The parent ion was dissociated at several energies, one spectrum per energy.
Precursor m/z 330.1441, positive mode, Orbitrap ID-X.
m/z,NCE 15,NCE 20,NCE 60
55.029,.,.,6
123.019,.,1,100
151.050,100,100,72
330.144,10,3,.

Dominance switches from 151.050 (C7H7N2O2+) to 123.019 (C5H3N2O2+) across the collision energy range.
ADDUCT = [M+H]+
FRAGMENTS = 151.050 C7H7N2O2+, 123.019 C5H3N2O2+
FORMULA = C17H19N3O4
SMILES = COC(=O)C(Cc1ccccc1)NC(=O)c1cnn2c1OCCC2
